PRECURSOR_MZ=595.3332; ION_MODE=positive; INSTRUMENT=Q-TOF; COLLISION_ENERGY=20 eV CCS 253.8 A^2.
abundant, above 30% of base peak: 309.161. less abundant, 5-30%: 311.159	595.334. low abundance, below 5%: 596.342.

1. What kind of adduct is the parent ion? [2M+Na]+
2. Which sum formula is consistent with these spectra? C14H26N2O2S
